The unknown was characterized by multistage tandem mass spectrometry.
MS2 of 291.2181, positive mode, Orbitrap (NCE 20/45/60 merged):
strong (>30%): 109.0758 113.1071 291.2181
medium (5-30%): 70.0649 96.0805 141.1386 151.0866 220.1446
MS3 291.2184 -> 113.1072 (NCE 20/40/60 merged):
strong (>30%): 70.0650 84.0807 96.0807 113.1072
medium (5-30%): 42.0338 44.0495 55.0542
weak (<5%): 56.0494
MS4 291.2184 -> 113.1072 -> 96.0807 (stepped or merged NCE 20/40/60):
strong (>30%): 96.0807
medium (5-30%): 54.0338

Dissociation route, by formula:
C16H27N4O+ -(C10H14N2O)-> C6H13N2+ -(H3N)-> C6H10N+
ADDUCT: [M+H]+
FORMULA: C16H26N4O
SMILES: Cc1n[nH]c(C)c1CCC(=O)N1CCC(N2CCCC2)C1
